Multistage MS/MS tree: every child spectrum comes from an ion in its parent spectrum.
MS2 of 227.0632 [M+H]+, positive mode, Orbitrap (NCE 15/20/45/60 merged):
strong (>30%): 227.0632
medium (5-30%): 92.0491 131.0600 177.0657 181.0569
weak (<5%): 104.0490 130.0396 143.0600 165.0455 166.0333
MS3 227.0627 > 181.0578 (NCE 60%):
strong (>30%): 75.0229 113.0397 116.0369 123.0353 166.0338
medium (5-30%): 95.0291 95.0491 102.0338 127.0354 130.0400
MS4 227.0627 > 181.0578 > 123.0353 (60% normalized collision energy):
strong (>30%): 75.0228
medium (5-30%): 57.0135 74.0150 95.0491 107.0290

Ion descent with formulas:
C10H9F2N2O2+ -(CH2O2)-> C9H7F2N2+ -(C3H3F)-> C6H4FN2+
Formula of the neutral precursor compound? C10H8F2N2O2. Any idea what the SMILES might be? Cn1c(C(F)(F)C(=O)O)nc2ccccc21.
